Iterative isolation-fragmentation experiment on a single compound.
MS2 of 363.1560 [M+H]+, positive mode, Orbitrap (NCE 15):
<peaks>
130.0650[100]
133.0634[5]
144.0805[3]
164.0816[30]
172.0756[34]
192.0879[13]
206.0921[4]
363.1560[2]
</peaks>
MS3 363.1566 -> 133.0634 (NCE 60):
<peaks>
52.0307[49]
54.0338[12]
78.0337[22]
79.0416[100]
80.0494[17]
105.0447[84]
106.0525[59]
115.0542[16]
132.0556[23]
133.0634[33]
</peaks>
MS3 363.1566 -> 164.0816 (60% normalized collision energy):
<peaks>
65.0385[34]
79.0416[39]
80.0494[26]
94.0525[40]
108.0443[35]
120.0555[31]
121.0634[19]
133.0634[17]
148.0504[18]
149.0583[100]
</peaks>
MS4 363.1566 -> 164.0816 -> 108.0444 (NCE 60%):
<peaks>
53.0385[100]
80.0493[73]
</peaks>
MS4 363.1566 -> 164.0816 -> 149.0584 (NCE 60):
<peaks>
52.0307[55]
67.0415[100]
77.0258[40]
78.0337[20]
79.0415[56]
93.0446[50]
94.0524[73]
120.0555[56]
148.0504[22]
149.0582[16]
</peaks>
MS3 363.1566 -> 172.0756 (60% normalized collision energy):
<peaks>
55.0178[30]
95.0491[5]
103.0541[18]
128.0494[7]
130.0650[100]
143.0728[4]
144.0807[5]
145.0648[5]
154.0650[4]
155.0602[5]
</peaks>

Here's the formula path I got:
C19H19N6O2+ -(C8H9N5O)-> C11H10NO+
Predicted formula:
C19H18N6O2
Structure, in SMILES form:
COc1ccc(NC(=O)CCc2c[nH]c3ccccc23)cc1-n1cnnn1
